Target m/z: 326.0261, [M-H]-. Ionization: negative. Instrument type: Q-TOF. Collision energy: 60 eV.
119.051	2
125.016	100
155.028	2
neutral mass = 327.0332
formula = C14H14ClNO4S
fragments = 125.016 C7H6Cl-
smiles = O=S(=O)(Nc1ccccc1O)c1cc(Cl)c(C)cc1OC
